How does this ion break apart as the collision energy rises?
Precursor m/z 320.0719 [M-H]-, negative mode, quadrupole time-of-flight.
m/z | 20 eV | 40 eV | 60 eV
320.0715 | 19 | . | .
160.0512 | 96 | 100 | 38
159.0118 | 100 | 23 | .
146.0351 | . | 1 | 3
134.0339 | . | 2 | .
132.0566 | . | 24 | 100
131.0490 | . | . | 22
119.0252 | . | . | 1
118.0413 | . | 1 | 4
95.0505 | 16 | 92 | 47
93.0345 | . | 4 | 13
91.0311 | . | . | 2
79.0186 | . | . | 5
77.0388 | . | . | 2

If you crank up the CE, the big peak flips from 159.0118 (C6H7O3S-) to 132.0566 (C7H6N3-).
FRAGMENTS: 160.0512 C8H6N3O-; 159.0118 C6H7O3S-; 132.0566 C7H6N3-; 95.0505 C6H7O-; 93.0345 C6H5O-
FORMULA: C14H15N3O4S
SMILES: o1c(C)cc(S(=O)(=O)N2c3ncccc3NC(=O)C2C)c1C
